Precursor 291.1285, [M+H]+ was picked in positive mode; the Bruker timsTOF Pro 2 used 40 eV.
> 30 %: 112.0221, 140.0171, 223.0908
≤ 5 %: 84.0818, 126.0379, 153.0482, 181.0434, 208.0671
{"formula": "C14H18N4OS", "rdbe": "8", "smiles": "CCc1ncc(C(=O)N2CCCC2Cn2cccn2)s1"}
